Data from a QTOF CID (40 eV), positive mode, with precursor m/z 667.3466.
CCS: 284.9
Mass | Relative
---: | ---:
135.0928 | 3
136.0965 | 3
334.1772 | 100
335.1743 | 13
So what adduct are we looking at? [2M+H]+. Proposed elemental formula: C18H19N7. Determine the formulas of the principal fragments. 334.1772 C18H20N7+, 135.0928 C8H11N2+. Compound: N,N-dimethyl-3-[({3-methyl-[1,2,4]triazolo[3,4-a]phthalazin-6-yl}amino)methyl]pyridin-2-amine. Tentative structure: n12nc(NCc3cccnc3N(C)C)c3ccccc3c1nnc2C.
